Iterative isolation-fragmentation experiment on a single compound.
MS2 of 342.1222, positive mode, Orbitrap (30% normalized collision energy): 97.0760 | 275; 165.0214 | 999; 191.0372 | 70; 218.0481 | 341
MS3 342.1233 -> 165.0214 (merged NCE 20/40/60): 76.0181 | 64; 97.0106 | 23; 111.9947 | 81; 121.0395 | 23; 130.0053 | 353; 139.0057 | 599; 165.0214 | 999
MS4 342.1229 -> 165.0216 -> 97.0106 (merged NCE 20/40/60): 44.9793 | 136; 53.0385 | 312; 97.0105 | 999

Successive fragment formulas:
C16H17ClN7+ -(C8H11N5)-> C8H6ClN2+
By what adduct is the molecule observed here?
[M+H]+
Q: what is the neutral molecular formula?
C16H16ClN7
Give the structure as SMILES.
CCc1nccn1Cc1cn(Cc2cn3cc(Cl)ccc3n2)nn1
Proposed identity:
1-({6-chloroimidazo[1,2-a]pyridin-2-yl}methyl)-4-[(2-ethyl-1H-imidazol-1-yl)methyl]-1H-1,2,3-triazole
